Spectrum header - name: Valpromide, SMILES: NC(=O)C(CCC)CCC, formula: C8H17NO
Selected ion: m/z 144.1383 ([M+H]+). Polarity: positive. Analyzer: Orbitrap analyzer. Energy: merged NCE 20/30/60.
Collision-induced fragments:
| Product m/z | I | Ion |
| ----- | ----- | ----- |
| 41.038 | 8 | C3H5+ |
| 43.054 | 9 | C3H7+ |
| 44.013 | 4 | CH2NO+ |
| 55.018 | 12 | C3H3O+ |
| 57.070 | 25 | C4H9+ |
| 67.054 | 4 | C5H7+ |
| 70.065 | 3 | C4H8N+ |
| 71.049 | 6 | C4H7O+ |
| 72.044 | 17 | C3H6NO+ |
| 116.107 | 8 | C6H14NO+ |
| 126.127 | 6 | C8H16N+ |
| 144.138 | 100 | C8H18NO+ |
